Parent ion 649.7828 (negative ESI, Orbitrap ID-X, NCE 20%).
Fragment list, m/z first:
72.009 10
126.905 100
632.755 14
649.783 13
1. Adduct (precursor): [M-H]-
2. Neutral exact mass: 650.7901
3. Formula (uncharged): C15H12I3NO4
4. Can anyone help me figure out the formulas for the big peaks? 632.755 C15H8I3O4-; 126.905 I-; 72.009 C2H2NO2-
5. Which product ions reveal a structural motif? 126.905 = iodide
6. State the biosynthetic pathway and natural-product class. Amino acids and Peptides > Small peptides > Aminoacids
7. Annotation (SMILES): NC(Cc1cc(I)c(Oc2ccc(O)c(I)c2)c(I)c1)C(=O)O
8. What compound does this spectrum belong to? liothyronine
9. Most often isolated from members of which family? Hominidae
